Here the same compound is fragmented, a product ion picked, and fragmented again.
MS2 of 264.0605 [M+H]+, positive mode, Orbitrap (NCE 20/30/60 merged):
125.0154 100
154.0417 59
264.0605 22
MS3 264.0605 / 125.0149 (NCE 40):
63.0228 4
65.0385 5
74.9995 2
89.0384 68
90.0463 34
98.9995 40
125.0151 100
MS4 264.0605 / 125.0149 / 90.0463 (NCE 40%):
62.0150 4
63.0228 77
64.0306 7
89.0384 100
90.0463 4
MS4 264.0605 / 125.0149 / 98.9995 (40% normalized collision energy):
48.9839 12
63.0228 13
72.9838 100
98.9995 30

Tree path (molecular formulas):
C14H15ClNS+, minus C7H9NS gives C7H6Cl+, minus Cl gives C7H6+
C14H15ClNS+, minus C7H9NS gives C7H6Cl+, minus C2H2 gives C5H4Cl+
{"formula": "C14H14ClNS", "smiles": "Clc1ccccc1CN1CCc2sccc2C1", "name": "ticlopidine"}
